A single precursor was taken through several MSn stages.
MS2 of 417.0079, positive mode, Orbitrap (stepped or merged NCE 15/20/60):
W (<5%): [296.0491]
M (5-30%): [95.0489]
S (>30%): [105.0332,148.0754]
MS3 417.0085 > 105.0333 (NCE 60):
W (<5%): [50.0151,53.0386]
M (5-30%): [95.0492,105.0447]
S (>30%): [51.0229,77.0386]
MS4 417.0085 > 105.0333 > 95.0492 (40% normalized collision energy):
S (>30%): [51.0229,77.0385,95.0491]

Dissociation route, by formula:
C16H15Cl2N2O5S+ -(C9H10Cl2N2O4S)-> C7H5O+
Which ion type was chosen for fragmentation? [M+H]+. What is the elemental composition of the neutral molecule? C16H14Cl2N2O5S. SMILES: c1c(C(=O)OCCNC(=O)c2ccccc2)c(Cl)cc(Cl)c1S(N)(=O)=O.
